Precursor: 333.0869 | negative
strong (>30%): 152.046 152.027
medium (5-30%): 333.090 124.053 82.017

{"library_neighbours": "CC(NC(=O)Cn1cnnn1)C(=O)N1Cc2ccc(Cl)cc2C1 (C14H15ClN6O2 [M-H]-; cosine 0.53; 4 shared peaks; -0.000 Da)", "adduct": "[M-H]-", "neutral_mass": "334.0945", "candidate_formulas": "C14H15ClN6O2 (-1.0 ppm), C12H24Cl2O6 (-2.4 ppm), C8H15F4N6O2P (+3.5 ppm); 91 CHNOPSFCl formulas within 10 ppm", "formula": "C14H15ClN6O2", "smiles": "CC(NC(=O)Cn1cnnn1)C(=O)N1CCc2ccc(Cl)cc21", "instrument": "Bruker timsTOF Pro 2", "collision_energy": "stepped 20/40/60 eV", "ccs": "195.0"}
